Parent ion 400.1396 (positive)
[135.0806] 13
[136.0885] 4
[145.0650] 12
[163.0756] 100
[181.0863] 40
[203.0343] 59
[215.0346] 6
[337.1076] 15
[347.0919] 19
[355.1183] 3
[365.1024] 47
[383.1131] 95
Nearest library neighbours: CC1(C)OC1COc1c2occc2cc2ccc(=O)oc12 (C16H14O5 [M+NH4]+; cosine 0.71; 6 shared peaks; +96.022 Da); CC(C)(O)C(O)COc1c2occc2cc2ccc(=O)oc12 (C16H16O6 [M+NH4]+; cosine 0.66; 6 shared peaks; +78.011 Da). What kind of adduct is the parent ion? [M+NH4]+. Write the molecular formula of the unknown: C21H18O7. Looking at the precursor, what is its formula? C21H22NO7+. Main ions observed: 383.1131 C21H19O7+; 365.1024 C21H17O6+; 347.0919 C21H15O5+; 337.1076 C20H17O5+; 203.0343 C11H7O4+; 181.0863 C10H13O3+; 163.0756 C10H11O2+; 135.0806 C9H11O+. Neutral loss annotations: H3N (ammonia from the adduct) to 383.1131. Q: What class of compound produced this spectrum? Furanocoumarins. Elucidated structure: CC1=CC(CC2(C)OC2COc2c3occc3cc3ccc(=O)oc23)OC1=O. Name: 2',3'-Epoxyindicolactone. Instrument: Orbitrap ID-X. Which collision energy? NCE 15.
